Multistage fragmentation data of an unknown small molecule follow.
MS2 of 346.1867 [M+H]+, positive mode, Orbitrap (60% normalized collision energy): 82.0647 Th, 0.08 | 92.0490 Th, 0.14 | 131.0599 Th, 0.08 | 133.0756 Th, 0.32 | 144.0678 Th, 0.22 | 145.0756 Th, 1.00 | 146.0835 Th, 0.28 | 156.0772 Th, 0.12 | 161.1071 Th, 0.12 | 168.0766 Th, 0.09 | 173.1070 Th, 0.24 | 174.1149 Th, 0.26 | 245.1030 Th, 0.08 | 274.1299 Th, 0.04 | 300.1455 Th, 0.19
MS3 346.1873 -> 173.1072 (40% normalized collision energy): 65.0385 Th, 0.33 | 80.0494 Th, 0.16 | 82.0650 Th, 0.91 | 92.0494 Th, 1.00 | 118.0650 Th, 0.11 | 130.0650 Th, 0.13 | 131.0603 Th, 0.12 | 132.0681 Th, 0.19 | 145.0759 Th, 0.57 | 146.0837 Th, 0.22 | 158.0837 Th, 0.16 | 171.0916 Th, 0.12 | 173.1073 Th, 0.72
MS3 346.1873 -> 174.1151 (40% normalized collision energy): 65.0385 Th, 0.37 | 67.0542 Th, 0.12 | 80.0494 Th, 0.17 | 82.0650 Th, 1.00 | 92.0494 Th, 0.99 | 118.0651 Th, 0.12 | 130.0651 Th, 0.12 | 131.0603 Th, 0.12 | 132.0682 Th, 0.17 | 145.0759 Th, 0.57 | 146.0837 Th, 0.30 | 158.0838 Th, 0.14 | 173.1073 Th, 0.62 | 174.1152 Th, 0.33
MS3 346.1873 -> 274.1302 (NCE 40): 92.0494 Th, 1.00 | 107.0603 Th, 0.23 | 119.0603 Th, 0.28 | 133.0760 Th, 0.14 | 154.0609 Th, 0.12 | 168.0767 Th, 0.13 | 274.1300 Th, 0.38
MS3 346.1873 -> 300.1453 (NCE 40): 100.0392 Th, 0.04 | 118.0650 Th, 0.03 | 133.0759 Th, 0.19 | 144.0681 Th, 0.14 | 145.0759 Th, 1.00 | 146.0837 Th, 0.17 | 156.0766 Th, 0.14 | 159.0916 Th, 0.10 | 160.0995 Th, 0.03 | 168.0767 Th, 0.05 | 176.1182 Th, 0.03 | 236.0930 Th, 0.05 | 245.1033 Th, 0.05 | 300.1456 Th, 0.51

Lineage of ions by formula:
C17H24N5O3+ -(C6H11N3O3)-> C11H13N2+
C17H24N5O3+ -(C6H10N3O3)-> C11H14N2+
C17H24N5O3+ -(C4H8O)-> C13H16N5O2+
C17H24N5O3+ -(C2H6O)-> C15H18N5O2+
{"formula": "C17H23N5O3", "smiles": "COc1cc(OC)nc(NCc2ccnc(N3CCCC(O)C3)c2)n1"}
